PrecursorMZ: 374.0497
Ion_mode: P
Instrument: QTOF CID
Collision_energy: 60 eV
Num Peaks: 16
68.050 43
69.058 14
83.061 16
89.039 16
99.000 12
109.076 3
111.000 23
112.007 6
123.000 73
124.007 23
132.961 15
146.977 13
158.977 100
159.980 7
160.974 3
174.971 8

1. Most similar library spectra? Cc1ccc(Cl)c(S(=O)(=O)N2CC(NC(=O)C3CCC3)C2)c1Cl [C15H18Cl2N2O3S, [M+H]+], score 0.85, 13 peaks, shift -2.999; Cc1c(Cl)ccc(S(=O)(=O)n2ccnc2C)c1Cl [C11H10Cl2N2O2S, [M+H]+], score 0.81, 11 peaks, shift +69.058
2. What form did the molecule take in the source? [M+H]+
3. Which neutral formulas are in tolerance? C15H17Cl2N3O2S (+1.5 ppm), C17H11NO9 (-2.6 ppm), C13H13ClF5N3S (-3.9 ppm), C12H21Cl2N3O2S2 (-7.5 ppm), C11H12ClF4N5OS (+9.9 ppm); 158 CHNOPSFCl formulas within 10 ppm
4. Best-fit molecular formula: C15H17Cl2N3O2S
5. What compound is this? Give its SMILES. Cc1cnn(C2CCN(S(=O)(=O)c3c(Cl)ccc(C)c3Cl)C2)c1
